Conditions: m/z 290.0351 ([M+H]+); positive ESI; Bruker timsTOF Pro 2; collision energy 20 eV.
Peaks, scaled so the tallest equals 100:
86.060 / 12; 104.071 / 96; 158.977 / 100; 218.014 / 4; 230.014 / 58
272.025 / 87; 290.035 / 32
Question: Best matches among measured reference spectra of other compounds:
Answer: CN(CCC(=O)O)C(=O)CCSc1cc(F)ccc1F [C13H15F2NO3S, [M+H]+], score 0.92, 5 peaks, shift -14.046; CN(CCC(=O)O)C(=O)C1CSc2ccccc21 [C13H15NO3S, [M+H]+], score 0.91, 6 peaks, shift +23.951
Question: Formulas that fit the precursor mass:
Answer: C8H14ClFNO5P (-1.4 ppm), C9H14Cl2FNO4 (-2.0 ppm), C12H13Cl2NO3 (+2.0 ppm), C9H12N3O4PS (-2.7 ppm); 50 CHNOPSFCl formulas within 10 ppm
Question: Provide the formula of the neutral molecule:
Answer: C12H13Cl2NO3
Question: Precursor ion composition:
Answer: C12H14Cl2NO3+
Question: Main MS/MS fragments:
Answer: 272.025 C12H12Cl2NO2+, 230.014 C10H10Cl2NO+, 218.014 C9H10Cl2NO+, 158.977 C7H5Cl2+, 104.071 C4H10NO2+, 86.060 C4H8NO+
Question: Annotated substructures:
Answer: carboxylic acid, amide, benzene ring, aryl chloride
Question: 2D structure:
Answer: CN(CCC(=O)O)C(=O)Cc1ccc(Cl)cc1Cl
